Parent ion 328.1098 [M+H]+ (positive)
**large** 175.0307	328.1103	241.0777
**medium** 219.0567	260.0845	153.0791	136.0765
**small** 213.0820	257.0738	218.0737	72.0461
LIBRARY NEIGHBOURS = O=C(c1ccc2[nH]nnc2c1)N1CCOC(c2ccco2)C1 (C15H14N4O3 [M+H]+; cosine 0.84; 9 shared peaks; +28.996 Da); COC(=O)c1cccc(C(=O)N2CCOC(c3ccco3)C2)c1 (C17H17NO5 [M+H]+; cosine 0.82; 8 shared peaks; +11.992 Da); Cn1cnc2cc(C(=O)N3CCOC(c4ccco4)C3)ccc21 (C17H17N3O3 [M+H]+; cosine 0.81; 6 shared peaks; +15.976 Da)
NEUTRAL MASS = 327.1019
FORMULA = C17H14FN3O3
PRECURSOR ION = C17H15FN3O3+
GROUPS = amide, benzene ring, morpholine, furan, aryl fluoride
SMILES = O=C(c1cc2nccnc2cc1F)N1CCOC(c2ccco2)C1
NAME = 6-fluoro-7-[2-(furan-2-yl)morpholine-4-carbonyl]quinoxaline
INSTRUMENT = Bruker timsTOF Pro 2
COLLISION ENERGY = 20 eV
CCS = 171.5
